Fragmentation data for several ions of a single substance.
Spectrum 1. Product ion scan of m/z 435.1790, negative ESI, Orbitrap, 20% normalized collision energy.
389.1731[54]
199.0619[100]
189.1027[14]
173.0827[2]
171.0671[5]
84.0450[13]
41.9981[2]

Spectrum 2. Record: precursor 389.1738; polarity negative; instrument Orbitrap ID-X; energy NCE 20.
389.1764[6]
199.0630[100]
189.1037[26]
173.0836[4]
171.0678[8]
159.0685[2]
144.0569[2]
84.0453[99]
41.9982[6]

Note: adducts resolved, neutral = 390.1808 from 435.1790 as [M+HCOO]-; 390.1811 from 389.1738 as [M-H]-.
1. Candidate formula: C21H22N6O2
2. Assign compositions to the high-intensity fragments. from the [M+HCOO]- precursor, 389.1731 C21H21N6O2-; 199.0619 C10H7N4O-; 189.1027 C11H13N2O-; 171.0671 C9H7N4-; 84.0450 C4H6NO-
3. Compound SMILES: O=C(NCc1ccc(-n2ccnc2)nc1)Nc1ccc(CN2CCCC2=O)cc1
